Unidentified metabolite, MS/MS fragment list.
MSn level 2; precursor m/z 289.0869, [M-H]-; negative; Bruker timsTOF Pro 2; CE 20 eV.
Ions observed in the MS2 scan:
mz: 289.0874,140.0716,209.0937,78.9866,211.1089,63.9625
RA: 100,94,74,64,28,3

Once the [M-H]- adduct is accounted for, M = 289.0869 + 1.0073 = 290.0942 Da.
Tolerance 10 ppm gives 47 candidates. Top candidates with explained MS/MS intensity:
C10H16FN4O3P -0.8 ppm, 99%
C11H18N2O5S +1.8 ppm, 100%
C9H15FN6O2S -6.7 ppm, 100%
Parsimony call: C11H18N2O5S (+1.8 ppm, RDBE 4) beats C9H15FN6O2S, which covers the fragments equally but needs more heteroatom kinds.
Assign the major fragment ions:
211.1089 C10H15N2O3-, loss of CH2O2S
209.0937 C10H13N2O3-, loss of CH4O2S
140.0716 C7H10NO2-, loss of C4H7NO3S
78.9866 CH3O2S-, loss of C10H14N2O3
Putative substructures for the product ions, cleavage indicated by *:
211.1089 *N(C)CC(=O)N1C2CCC1C(C(=O)O)C2
209.0937 *N(C)CC(=O)N1C2CCC1C(C(=O)O)C2
140.0716 *N1C2CCC1C(C(=O)O)C2
78.9866 *S(C)(=O)=O
Solution: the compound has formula C11H18N2O5S and SMILES S(C)(=O)(=O)N(C)CC(=O)N1C2CCC1C(C(=O)O)C2.
